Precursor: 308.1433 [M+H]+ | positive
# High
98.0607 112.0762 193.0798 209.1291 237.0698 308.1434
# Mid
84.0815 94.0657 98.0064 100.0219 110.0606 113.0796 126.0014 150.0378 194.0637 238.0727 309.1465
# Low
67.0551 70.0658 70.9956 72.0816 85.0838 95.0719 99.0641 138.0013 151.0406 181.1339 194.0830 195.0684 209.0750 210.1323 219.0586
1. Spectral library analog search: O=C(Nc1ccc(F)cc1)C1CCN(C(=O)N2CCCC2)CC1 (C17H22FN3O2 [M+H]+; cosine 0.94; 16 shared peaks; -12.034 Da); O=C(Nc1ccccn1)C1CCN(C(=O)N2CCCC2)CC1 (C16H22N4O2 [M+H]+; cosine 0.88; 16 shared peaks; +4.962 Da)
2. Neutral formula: C15H21N3O2S
3. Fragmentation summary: 237.0698 C11H13N2O2S+, 209.1291 C11H17N2O2+, 193.0798 C10H13N2S+, 150.0378 C8H8NS+, 112.0762 C6H10NO+, 98.0607 C5H8NO+, 98.0064 C4H4NS+, 84.0815 C5H10N+
4. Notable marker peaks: 84.0815 = tetrahydropyridinium (piperidine type)
5. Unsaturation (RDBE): 7
6. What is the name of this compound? 1-(pyrrolidine-1-carbonyl)-N-(thiophen-3-yl)piperidine-4-carboxamide
7. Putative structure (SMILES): C1CCN(C(=O)N2CCC(C(=O)Nc3ccsc3)CC2)C1
8. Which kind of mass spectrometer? Bruker timsTOF Pro 2
9. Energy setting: stepped 20/40/60 eV
10. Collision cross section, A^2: 174.2
